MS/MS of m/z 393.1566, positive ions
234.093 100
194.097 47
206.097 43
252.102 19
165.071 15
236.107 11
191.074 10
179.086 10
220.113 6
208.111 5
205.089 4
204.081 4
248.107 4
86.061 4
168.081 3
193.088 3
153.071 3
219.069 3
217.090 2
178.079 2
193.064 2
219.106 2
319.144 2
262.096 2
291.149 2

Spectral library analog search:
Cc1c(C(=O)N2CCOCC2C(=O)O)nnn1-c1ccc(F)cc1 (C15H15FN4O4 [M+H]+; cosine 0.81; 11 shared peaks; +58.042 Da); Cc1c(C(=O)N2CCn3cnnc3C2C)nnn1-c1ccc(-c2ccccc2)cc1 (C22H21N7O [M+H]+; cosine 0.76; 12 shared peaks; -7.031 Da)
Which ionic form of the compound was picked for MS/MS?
[M+H]+
Possible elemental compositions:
C13H22ClFN8O3 (+1.5 ppm), C21H20N4O4 (+2.2 ppm), C19H19F3N4O2 (+8.4 ppm), C21H25FO4S (+9.1 ppm); 139 CHNOPSFCl formulas within 10 ppm
What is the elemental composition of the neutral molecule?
C21H20N4O4
Which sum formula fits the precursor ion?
C21H21N4O4+
Structure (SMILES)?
Cc1c(C(=O)N2CCOCC2C(=O)O)nnn1-c1ccc(-c2ccccc2)cc1
Instrument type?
Bruker timsTOF Pro 2
Which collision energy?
40 eV
Collision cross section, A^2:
199.4
